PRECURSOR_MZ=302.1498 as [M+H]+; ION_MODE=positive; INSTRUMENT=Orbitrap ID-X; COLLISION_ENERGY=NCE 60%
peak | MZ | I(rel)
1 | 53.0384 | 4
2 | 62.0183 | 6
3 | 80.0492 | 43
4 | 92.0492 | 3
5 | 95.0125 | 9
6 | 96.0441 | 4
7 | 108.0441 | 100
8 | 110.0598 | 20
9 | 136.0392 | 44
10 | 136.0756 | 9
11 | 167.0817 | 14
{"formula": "C16H19N3O3", "fragments": "136.0392 C7H6NO2+; 108.0441 C6H6NO+; 80.0492 C5H6N+", "name": "N-[(2-ETHOXYPYRIDIN-3-YL)METHYL]-6-METHOXY-N-METHYLPYRIDINE-3-CARBOXAMIDE", "smiles": "CCOc1ncccc1CN(C)C(=O)c1ccc(OC)nc1"}
